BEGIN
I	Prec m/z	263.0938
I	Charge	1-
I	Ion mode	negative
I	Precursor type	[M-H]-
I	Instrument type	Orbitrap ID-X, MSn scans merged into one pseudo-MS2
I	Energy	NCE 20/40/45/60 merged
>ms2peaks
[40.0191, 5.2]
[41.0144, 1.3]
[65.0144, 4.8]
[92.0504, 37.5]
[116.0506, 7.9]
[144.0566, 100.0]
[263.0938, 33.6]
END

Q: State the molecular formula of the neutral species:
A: C15H12N4O
Q: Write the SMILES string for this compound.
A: O=C(Nc1ccccc1)c1cn[nH]c1-c1ccccn1
